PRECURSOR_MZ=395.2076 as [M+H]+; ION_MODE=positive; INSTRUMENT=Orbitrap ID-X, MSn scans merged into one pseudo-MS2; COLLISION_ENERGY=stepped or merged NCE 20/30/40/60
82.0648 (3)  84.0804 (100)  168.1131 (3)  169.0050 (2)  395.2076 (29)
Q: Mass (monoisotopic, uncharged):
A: 394.2005
Q: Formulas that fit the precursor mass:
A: C14H27F5N4O3 (0.0 ppm), C20H28F2N4S (+0.1 ppm), C22H26N4O3 (-0.4 ppm), C11H28F2N6O7 (+4.0 ppm), C11H29ClF2N8O3 (-4.1 ppm); 35 CHNOPSFCl formulas within 5 ppm
Q: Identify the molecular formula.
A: C22H26N4O3
Q: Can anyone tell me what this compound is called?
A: 1-(1-methylpyrrolidine-2-carbonyl)-4-(5-phenoxypyridine-2-carbonyl)piperazine
Q: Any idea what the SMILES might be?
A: CN1CCCC1C(=O)N1CCN(C(=O)c2ccc(Oc3ccccc3)cn2)CC1
